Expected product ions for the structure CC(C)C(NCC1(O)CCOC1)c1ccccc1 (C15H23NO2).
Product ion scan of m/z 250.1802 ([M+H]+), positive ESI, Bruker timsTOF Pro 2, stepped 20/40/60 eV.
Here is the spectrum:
65.039 ; intensité 24 [C5H5+] | 91.055 ; intensité 1000 [C7H7+] | 105.071 ; intensité 77 [C8H9+] | 118.087 ; intensité 32 [C5H12NO2+] | 133.102 ; intensité 303 [C10H13+]
